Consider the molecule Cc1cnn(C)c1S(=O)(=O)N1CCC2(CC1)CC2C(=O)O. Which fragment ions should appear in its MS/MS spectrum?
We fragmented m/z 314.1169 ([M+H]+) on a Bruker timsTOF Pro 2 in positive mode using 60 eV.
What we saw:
(67.041,218)
(68.050,376)
(77.039,920)
(79.054,1000)
(80.050,417)
(81.045,536)
(81.070,417)
(82.065,523)
(83.060,507)
(91.054,240)
(93.057,402)
(94.066,242)
(95.061,595)
(97.076,597)
(108.080,587)
(111.056,743)
